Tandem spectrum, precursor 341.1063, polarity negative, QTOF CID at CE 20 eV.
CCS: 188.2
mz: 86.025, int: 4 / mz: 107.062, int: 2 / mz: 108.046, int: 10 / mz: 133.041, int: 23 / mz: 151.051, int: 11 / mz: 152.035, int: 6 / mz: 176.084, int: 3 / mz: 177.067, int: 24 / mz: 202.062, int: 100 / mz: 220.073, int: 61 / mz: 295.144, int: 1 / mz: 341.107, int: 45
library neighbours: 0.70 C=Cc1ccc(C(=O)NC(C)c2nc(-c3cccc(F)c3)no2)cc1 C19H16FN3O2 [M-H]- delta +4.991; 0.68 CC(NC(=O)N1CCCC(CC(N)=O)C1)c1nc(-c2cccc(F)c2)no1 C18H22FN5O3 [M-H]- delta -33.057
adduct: [M-H]-
candidate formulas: C16H22O6S (-0.4 ppm), C12H18F4N4OS (-0.5 ppm), C17H15FN4O3 (+2.2 ppm), C12H15F5N4O2 (+6.0 ppm), C10H20F2N6OS2 (+8.1 ppm); 75 CHNOPSFCl formulas within 10 ppm
formula: C17H15FN4O3
fragments: 202.062 C10H8N3O2-; 177.067 C9H9N2O2-; 133.041 C7H5N2O-
smiles: o1nc(-c2cccc(F)c2)nc1C(C)NC(=O)c1ccc(C)[nH]c1=O
